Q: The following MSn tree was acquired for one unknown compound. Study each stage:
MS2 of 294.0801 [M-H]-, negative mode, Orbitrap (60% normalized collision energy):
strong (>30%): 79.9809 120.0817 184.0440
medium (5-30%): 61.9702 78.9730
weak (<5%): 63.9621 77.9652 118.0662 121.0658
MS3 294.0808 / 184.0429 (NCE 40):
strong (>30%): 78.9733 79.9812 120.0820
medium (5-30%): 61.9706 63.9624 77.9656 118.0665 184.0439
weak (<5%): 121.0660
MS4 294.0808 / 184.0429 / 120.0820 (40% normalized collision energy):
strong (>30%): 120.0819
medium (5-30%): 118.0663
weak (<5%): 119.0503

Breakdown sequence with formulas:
C14H16NO4S-, minus C6H6O2 gives C8H10NO2S-
{"formula": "C14H17NO4S", "smiles": "Cc1ccc(S(=O)(=O)NC2C=CC(C(=O)O)C2)cc1C"}
